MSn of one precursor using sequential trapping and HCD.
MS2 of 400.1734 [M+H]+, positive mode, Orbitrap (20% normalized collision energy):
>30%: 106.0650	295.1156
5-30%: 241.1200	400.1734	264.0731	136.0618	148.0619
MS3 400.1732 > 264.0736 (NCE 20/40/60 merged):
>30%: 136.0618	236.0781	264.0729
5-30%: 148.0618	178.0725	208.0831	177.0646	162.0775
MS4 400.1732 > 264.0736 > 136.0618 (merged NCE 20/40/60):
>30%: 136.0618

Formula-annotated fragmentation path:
C18H22N7O4+ -(C8H12N2)-> C10H10N5O4+ -(C5H4O4)-> C5H6N5+
Neutral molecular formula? C18H21N7O4. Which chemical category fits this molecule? Nucleosides, nucleotides, and analogues > Purine nucleosides. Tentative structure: CNC(=O)C1OC(n2cnc3c(NCc4ccc(N)cc4)ncnc32)C(O)C1O. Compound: Ab-meca.
